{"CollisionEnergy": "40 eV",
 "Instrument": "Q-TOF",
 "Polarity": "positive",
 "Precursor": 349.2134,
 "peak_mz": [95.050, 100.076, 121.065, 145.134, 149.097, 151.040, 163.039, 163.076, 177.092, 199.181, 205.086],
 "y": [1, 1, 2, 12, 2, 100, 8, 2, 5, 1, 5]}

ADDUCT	[M+H]+
FORMULA	C19H28N2O4
SMILES	COc1ccc(C(=O)N2CCOC(CN(C)C)C2)c(OCC2CC2)c1
